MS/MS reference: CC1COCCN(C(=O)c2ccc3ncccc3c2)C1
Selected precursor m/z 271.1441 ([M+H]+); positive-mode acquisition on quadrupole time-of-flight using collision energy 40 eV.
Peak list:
+++ (above 30% of base peak) at m/z 129.0581, 130.0657, 158.0609, 271.1442.
++ (5-30%) at m/z 128.0501, 156.0451.
+ (below 5%) at m/z 103.0552, 114.0920, 143.0738, 156.0810, 185.0720, 215.0820.
CCS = 168.4
